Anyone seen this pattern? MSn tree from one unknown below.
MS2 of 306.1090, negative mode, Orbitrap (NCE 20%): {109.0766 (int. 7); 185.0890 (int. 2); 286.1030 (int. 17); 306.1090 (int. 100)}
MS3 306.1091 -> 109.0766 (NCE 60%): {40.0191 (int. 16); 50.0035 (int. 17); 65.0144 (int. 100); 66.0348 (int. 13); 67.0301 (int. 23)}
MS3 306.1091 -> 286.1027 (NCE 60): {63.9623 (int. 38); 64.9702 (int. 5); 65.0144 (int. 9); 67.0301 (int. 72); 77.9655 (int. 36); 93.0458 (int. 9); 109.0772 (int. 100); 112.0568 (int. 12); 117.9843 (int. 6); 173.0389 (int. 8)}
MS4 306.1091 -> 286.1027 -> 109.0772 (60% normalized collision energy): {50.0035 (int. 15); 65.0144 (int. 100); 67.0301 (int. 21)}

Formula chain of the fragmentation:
C12H18F2N3O2S- -(C6H9F2NO2S)-> C6H9N2-
C12H18F2N3O2S- -(FH)-> C12H17FN3O2S- -(C6H8FNO2S)-> C6H9N2-
1. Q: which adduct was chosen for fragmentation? [M-H]-
2. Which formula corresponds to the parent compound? C12H19F2N3O2S
3. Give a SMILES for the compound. C1CC(F)(F)CCC1NS(=O)(=O)c1cnn(C(C)C)c1
